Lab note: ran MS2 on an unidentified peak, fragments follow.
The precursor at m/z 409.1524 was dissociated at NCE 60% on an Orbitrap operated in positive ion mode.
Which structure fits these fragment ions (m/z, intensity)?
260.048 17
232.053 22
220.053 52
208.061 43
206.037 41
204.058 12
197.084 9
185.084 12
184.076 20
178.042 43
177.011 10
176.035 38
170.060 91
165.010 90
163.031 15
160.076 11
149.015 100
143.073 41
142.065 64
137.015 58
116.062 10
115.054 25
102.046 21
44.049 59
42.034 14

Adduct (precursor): [M+H]+. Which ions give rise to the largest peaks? 220.053 C12H11ClNO+, 208.061 C10H10NO4+, 206.037 C11H9ClNO+, 178.042 C10H9ClN+, 170.060 C11H8NO+, 143.073 C10H9N+, 142.065 C10H8N+, 44.049 C2H6N+. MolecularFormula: C20H25ClN2O5. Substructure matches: ester; methoxy; primary amine; benzene ring; aryl chloride. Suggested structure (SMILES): CCOC(=O)C1=C(COCCN)NC(C)=C(C(=O)OC)C1c1ccccc1Cl. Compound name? Levamlodipine.
